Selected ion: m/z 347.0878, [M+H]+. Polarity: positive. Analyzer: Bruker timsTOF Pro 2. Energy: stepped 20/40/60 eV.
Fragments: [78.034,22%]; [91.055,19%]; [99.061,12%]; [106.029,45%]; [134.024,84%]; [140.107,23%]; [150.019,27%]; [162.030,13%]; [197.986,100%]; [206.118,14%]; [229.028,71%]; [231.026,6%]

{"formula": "C14H16F2N2O4S", "smiles": "CN(C1CCC(F)(F)CC1)S(=O)(=O)c1ccc2[nH]c(=O)oc2c1", "name": "N-(4,4-difluorocyclohexyl)-N-methyl-2-oxo-2,3-dihydro-1,3-benzoxazole-6-sulfonamide"}
